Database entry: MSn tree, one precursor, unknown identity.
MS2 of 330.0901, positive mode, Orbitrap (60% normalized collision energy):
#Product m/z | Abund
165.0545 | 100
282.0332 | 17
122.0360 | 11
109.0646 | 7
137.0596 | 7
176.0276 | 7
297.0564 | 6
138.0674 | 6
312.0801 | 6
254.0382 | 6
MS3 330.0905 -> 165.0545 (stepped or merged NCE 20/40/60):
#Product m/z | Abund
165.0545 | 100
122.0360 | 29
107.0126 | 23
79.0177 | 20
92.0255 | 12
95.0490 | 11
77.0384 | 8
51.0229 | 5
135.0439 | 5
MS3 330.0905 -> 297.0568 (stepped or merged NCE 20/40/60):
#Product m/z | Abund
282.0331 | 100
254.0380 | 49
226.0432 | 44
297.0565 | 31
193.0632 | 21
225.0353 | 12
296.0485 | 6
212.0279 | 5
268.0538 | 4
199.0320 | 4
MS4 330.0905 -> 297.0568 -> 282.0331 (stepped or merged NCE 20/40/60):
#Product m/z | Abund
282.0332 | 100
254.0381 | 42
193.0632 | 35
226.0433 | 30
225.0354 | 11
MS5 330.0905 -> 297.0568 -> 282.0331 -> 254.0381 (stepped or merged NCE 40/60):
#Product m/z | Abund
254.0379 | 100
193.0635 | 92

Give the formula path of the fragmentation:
C16H16N3O3S+ -(C7H7N3S)-> C9H9O3+
C16H16N3O3S+ -(CH5O)-> C15H11N3O2S+ -(CH3)-> C14H8N3O2S+ -(CO)-> C13H8N3OS+
- What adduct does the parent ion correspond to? [M+H]+
- Determine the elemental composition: C16H15N3O3S
- Structure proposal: COc1ccc(C(=O)Nc2c(C)ccc3nsnc23)c(OC)c1
- Common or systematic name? 2,4-dimethoxy-N-(5-methyl-2,1,3-benzothiadiazol-4-yl)benzamide
